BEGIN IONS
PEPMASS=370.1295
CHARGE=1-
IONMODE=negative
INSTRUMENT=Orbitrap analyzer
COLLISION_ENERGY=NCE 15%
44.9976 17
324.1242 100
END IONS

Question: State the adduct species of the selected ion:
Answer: [M+HCOO]-
Question: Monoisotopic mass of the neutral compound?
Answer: 325.1314
Question: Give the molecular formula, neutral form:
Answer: C19H19NO4
Question: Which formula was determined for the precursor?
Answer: C20H20NO6-
Question: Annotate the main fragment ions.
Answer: 324.1242 C19H18NO4-
Question: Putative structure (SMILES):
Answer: COc1cccc2cc(C(=O)NCCC(O)c3ccccc3)oc12
